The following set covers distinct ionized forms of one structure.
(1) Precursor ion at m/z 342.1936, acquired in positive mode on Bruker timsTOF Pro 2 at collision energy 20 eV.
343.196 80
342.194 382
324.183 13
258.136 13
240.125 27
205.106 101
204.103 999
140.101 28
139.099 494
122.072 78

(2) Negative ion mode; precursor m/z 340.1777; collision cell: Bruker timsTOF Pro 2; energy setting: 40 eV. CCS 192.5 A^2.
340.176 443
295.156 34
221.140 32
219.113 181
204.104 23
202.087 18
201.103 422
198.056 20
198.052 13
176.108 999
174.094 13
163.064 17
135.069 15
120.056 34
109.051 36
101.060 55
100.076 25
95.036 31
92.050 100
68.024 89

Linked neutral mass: 341.1863 from 342.1936 as [M+H]+; 341.1850 from 340.1777 as [M-H]-
1. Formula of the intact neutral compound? C18H23N5O2
2. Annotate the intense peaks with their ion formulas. from the [M+H]+ precursor, 204.103 C12H14NO2+, 139.099 C6H11N4+, 122.072 C6H8N3+
3. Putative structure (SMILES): CC(C)(C)C(=O)Nc1ccccc1C(=O)NC1CCCn2ncnc21
